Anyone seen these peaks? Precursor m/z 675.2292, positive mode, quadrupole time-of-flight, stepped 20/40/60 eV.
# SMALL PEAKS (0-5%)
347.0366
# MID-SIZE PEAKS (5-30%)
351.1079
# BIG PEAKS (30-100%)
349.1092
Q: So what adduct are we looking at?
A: [2M+Na]+
Q: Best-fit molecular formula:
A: C17H18N4OS
